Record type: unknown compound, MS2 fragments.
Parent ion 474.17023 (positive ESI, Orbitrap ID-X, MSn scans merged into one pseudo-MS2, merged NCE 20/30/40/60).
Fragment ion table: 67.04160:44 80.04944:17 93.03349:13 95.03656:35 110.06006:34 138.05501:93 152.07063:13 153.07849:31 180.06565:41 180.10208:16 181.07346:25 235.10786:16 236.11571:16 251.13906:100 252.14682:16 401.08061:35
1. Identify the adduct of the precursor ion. [M+H]+
2. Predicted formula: C23H27N3O6S
3. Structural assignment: CCN(CC)C(=O)c1cc(NS(=O)(=O)c2ccc3[nH]c(=O)cc(C)c3c2)c(OC)c(OC)c1
